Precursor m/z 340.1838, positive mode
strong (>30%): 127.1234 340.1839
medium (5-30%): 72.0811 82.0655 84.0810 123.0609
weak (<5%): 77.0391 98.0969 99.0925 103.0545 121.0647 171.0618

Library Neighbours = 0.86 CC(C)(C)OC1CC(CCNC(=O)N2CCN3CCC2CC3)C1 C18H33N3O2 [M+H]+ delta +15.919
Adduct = [M+H]+
Neutral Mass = 339.1758
Formula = C17H23F2N3O2
Fragments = 127.1234 C7H15N2+; 84.0810 C5H10N+; 72.0811 C4H10N+
Smiles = Cc1ccc(OC(F)F)c(CNC(=O)N2CCN3CCC2CC3)c1
Instrument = Bruker timsTOF Pro 2
Collision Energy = 20/40/60 eV combined
Ccs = 180.9
